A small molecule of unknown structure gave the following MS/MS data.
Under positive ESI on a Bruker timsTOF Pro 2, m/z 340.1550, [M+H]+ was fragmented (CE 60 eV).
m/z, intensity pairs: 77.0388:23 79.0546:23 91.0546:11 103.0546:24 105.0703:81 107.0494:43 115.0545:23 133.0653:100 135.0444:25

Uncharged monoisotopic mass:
339.1471
Which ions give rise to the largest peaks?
135.0444 C8H7O2+; 133.0653 C9H9O+; 115.0545 C9H7+; 107.0494 C7H7O+; 105.0703 C8H9+; 103.0546 C8H7+; 79.0546 C6H7+; 77.0388 C6H5+
Identify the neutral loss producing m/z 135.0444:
C12H15NO2
Based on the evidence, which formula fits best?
C20H21NO4
What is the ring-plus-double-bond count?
11
List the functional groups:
carboxylic acid, amide, benzene ring
Structural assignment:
CN(Cc1ccc(C(=O)O)cc1)C(=O)CC1OCCc2ccccc21
